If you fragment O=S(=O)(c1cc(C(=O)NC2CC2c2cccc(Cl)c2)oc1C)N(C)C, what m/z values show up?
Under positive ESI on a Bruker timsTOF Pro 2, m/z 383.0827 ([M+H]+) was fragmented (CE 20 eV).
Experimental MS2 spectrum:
216.033:100.0; 151.031:22.2; 383.083:11.9; 233.059:6.0; 172.991:2.6; 245.060:2.2
Collision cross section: 199.5
